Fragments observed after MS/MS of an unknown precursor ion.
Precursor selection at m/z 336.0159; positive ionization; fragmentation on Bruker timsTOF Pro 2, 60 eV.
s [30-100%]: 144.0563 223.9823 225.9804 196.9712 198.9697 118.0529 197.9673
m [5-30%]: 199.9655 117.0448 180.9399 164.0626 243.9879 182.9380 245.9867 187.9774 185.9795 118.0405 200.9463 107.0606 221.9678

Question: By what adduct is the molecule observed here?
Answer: [M+H]+
Question: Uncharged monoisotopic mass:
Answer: 335.0081
Question: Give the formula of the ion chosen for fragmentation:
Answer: C11H13BrF2N3O2+
Question: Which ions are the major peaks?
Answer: 243.9879 C8H8BrFN3+; 223.9823 C8H7BrN3+; 200.9463 C6H3BrFN2+; 196.9712 C7H6BrN2+; 180.9399 C6H2BrN2+
Question: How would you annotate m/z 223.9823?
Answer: C8H7BrN3+
Question: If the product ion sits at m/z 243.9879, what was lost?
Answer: C3H5FO2
Question: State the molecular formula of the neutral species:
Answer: C11H12BrF2N3O2
Question: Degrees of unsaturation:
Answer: 6
Question: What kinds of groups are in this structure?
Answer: amide, aniline nitrogen, pyridine, morpholine, aryl bromide
Question: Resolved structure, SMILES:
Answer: O=C(Nc1cnc(N2CCOCC2)c(Br)c1)C(F)F
